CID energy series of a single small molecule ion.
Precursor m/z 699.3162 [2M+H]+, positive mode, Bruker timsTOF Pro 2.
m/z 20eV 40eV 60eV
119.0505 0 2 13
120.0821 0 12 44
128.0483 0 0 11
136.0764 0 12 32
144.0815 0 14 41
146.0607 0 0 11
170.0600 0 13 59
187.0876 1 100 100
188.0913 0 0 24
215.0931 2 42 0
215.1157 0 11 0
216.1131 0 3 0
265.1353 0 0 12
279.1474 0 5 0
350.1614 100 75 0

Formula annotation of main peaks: 350.1614 C19H20N5O2+; 146.0607 C9H8NO+; 144.0815 C10H10N+; 136.0764 C8H10NO+; 120.0821 C8H10N+; 119.0505 C8H7O+. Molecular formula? C19H19N5O2. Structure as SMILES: Cc1ccccc1C(=O)NC(C)c1ccc(-n2cc(C(N)=O)nn2)cc1.
